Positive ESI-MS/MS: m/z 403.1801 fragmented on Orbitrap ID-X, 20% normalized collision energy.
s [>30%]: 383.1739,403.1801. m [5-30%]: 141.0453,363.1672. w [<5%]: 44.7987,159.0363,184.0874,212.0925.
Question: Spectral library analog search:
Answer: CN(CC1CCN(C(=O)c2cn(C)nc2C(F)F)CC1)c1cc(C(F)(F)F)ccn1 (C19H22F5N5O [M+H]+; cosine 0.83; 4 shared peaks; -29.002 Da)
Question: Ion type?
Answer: [M+H]+
Question: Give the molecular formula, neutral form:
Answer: C18H20F2N8O
Question: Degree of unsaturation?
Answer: 12
Question: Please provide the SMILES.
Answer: Cn1cc(C(=O)N2CC3CN(c4ncnc5c4ncn5C)CC3C2)c(C(F)F)n1
